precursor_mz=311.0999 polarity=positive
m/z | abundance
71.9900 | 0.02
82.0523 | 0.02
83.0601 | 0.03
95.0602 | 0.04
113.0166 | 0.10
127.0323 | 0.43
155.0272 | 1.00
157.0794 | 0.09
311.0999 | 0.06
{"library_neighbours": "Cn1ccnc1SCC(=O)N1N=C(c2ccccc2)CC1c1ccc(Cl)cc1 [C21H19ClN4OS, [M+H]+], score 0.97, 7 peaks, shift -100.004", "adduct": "[M+H]+", "candidate_formulas": "C13H18N4OS2 (+1.4 ppm), C11H19ClN2O6 (-1.7 ppm), C12H20ClFN2O2S (+2.6 ppm), C8H13F3N8S (-3.1 ppm); 32 CHNOPSFCl formulas within 5 ppm", "formula": "C13H18N4OS2", "rdbe": "7", "smiles": "Cn1ccnc1SCC(=O)Nc1nc(C(C)(C)C)cs1", "instrument": "Orbitrap ID-X", "collision_energy": "merged NCE 15/20/60"}
